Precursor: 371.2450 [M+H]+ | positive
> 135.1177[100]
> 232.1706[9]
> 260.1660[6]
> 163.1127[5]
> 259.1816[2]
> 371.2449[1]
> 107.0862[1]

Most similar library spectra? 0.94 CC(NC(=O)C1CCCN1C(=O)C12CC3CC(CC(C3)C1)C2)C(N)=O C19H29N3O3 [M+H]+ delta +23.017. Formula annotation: C21H30N4O2. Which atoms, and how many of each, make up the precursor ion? C21H31N4O2+. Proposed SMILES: O=C(NCCc1ncc[nH]1)C1CCCN1C(=O)C12CC3CC(CC(C3)C1)C2. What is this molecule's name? 1-(adamantane-1-carbonyl)-N-[2-(1H-imidazol-2-yl)ethyl]pyrrolidine-2-carboxamide. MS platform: Bruker timsTOF Pro 2. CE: 40 eV. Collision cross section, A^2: 191.6.
